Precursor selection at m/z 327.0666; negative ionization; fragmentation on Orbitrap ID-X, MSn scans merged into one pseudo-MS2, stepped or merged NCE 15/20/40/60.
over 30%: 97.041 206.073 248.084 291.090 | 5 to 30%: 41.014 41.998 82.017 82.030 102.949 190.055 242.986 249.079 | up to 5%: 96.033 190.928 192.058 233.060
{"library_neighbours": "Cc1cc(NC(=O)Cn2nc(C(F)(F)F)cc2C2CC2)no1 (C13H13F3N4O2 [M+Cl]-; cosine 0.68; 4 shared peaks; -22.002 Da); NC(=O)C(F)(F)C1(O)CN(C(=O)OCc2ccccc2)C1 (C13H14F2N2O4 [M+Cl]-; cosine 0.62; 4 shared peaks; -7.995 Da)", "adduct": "[M+Cl]-", "formula": "C13H13FN4O3", "groups": "amide, aniline nitrogen, benzene ring, aryl fluoride", "smiles": "Cc1cc(NC(=O)CNc2ccc(F)c(C(N)=O)c2)no1"}
